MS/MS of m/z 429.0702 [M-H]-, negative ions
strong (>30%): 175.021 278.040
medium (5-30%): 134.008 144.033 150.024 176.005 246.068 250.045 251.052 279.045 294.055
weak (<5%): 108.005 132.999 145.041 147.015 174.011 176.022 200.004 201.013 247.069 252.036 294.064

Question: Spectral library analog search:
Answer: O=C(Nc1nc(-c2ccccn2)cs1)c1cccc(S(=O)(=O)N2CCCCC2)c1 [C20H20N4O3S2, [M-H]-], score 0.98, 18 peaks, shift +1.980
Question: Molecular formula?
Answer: C19H18N4O4S2
Question: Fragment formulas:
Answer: 278.040 C15H8N3OS-; 250.045 C14H8N3S-; 201.013 C10H5N2OS-; 150.024 C4H8NO3S-; 134.008 C7H4NS-
Question: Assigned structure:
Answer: O=C(Nc1nc(-c2ccccn2)cs1)c1cccc(S(=O)(=O)N2CCOCC2)c1
Question: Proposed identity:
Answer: 3-(morpholine-4-sulfonyl)-N-[4-(pyridin-2-yl)-1,3-thiazol-2-yl]benzamide
Question: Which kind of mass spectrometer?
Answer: Bruker timsTOF Pro 2
Question: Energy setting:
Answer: 60 eV
Question: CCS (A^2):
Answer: 206.0
